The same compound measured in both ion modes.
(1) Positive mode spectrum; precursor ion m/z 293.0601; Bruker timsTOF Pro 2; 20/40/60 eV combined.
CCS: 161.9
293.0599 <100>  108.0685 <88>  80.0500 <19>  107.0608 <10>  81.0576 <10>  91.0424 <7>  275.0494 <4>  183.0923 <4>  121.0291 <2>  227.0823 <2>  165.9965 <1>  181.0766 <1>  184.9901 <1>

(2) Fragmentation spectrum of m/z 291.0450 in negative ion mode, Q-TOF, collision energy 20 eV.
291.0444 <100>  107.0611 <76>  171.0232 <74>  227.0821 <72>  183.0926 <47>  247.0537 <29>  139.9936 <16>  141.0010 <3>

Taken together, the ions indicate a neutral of 292.0528 from 293.0601 as [M+H]+, 292.0523 from 291.0450 as [M-H]-.
Elemental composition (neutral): C13H12N2O4S. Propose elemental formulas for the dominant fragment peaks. from the [M-H]- precursor, 247.0537 C12H11N2O2S-, 171.0232 C6H7N2O2S-, 141.0010 C6H5O2S-, 139.9936 C6H4O2S-, 107.0611 C6H7N2-. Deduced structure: c1ccc(C)c(NS(=O)(=O)c2cccc(C(=O)O)c2)n1.
